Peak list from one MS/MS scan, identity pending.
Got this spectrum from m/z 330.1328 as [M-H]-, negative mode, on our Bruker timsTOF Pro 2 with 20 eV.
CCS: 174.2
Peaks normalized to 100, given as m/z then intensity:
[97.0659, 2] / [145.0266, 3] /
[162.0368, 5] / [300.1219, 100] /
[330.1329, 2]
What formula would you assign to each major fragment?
300.1219 C15H17F3NO2-
Formula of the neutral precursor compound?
C16H20F3NO3
DBE:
6
Annotation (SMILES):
O=C(NC(CO)c1ccccc1C(F)(F)F)C1(O)CCCCC1
Putative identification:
1-hydroxy-N-{2-hydroxy-1-[2-(trifluoromethyl)phenyl]ethyl}cyclohexane-1-carboxamide
